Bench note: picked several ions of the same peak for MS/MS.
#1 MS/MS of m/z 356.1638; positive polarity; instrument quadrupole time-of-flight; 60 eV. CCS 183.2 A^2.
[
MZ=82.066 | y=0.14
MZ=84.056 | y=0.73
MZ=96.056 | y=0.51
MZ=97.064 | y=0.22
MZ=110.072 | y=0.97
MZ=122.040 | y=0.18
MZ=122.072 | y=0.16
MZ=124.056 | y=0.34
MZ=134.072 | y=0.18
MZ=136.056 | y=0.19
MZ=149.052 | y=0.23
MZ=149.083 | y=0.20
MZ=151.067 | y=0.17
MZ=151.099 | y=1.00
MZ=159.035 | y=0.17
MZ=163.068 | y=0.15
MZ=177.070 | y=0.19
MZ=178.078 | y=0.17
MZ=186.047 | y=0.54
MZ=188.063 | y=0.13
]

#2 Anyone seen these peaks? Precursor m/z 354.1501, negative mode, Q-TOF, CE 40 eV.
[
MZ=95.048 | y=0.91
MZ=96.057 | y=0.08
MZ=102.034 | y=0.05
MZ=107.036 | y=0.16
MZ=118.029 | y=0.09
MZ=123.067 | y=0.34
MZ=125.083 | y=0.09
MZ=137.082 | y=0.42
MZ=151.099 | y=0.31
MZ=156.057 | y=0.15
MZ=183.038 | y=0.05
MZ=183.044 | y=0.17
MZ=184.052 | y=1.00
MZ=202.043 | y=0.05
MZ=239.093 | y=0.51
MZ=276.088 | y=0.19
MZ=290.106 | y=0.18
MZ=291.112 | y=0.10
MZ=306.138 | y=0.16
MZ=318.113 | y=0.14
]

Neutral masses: 355.1565 from 356.1638 as [M+H]+; 355.1574 from 354.1501 as [M-H]-.
Anyone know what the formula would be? C17H18FN7O. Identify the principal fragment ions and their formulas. from the [M+H]+ precursor, 186.047 C10H5FN3+; 149.083 C7H9N4+; 134.072 C7H8N3+; 96.056 C4H6N3+; 84.056 C3H6N3+. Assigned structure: Cc1nnc2n1CC(C(=O)Nc1c[nH]nc1-c1ccccc1F)N(C)C2.
